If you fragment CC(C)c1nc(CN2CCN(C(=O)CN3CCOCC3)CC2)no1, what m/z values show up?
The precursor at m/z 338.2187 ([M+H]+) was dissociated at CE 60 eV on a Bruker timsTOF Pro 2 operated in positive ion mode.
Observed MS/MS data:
intense (over 30%): m/z 100.0764 [C5H10NO+]
moderate (5 to 30%): m/z 70.0655 [C4H8N+], 72.0810 [C4H10N+], 98.0607 [C5H8NO+]
Collision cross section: 189.9
